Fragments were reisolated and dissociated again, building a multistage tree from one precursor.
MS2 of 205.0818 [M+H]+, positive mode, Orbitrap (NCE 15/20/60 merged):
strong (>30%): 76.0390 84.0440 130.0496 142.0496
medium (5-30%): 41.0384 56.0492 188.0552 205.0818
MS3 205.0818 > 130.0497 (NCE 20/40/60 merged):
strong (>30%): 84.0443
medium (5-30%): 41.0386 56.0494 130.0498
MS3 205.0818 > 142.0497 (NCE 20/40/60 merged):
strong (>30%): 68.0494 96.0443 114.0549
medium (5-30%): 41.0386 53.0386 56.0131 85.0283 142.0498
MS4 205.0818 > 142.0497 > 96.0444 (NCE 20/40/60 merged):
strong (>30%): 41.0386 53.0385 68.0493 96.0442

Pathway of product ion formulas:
C7H13N2O5+ -(C2H5NO2)-> C5H8NO3+
C7H13N2O5+ -(CH5NO2)-> C6H8NO3+ -(CH2O2)-> C5H6NO+
Formula	C7H12N2O5
Name	gamma-Glu-Gly
Smiles	NC(CCC(=O)NCC(=O)O)C(=O)O
Reported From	Dietes robinsoniana, Dietes iridioides and 2 more
